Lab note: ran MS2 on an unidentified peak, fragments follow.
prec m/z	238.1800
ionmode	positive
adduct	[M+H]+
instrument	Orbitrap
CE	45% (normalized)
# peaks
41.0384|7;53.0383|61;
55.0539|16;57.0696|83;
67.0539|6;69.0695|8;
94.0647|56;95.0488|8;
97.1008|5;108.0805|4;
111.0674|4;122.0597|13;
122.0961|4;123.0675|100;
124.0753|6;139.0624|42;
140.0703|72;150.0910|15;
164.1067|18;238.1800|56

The [M+H]+ assignment implies a neutral mass of 238.1800 - 1.0073 = 237.1727 Da.
Against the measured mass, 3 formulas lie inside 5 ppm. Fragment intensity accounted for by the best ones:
C14H23NO2 -0.7 ppm, 100%
C9H24ClN5 +3.0 ppm, 22%
C7H23N7S -3.5 ppm, 23%
For C14H23NO2, m/z 123.0675 corresponds to C7H9NO+; C7H23N7S offers no such fragment.
Selected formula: C14H23NO2 (error -0.7 ppm, RDBE 4).
Here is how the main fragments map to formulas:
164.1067 C10H14NO+, loss of C4H10O
140.0703 C7H10NO2+, loss of C7H14
139.0624 C7H9NO2+, loss of C7H15
123.0675 C7H9NO+, loss of C7H15O
94.0647 C6H8N+, loss of C8H16O2
57.0696 C4H9+, loss of C10H15NO2; butyl cation
53.0383 C4H5+, loss of C10H19NO2
Structural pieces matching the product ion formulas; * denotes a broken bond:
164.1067 *CC(C)Cc1cc(C)cc(=O)n1*
140.0703 *Cc1cc(C)cc(=O)n1O
139.0624 *Cc1cc(C)cc(=O)n1O
123.0675 *Cc1cc(C)cc(=O)n1*
Verdict: Piroctone, formula C14H23NO2, SMILES Cc1cc(CC(C)CC(C)(C)C)n(O)c(=O)c1.
Is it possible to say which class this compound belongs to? Organoheterocyclic compounds > Pyridines and derivatives > Hydropyridines
